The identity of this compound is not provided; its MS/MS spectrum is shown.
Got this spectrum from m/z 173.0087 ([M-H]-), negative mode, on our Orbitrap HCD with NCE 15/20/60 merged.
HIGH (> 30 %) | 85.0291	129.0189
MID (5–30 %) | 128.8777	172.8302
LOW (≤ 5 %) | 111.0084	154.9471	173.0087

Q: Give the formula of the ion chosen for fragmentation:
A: C6H5O6-
Q: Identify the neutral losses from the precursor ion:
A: CO2 (carbon dioxide) to 129.0189
Q: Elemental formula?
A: C6H6O6
Q: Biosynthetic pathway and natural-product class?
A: Fatty acids > Fatty Acids and Conjugates
Q: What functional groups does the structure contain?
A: carboxylic acid
Q: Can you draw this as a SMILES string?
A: O=C(O)C=C(CC(=O)O)C(=O)O
